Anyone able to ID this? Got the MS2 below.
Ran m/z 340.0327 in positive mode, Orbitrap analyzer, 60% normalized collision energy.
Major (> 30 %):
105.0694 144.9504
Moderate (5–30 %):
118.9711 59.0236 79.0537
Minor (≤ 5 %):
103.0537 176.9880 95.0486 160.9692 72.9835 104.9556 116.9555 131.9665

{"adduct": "[M+H]+", "neutral_mass": "339.0267", "formula": "C14H14ClN3OS2", "rdbe": "9", "groups": "amide; benzene ring; thiophene; aryl chloride", "smiles": "CC(NC(=S)NNC(=O)c1ccc(Cl)s1)c1ccccc1"}
